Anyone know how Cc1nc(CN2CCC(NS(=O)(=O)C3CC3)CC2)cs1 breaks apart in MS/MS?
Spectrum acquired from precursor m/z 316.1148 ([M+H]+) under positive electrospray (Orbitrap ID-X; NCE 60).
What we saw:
**Large, above 30% of base peak** 112.022 [C5H6NS+]; 70.995 [C3H3S+]
**Medium, 5-30%** 130.033 [C5H8NOS+]; 44.979 [CHS+]
**Small, below 5%** 82.065 [C5H8N+]
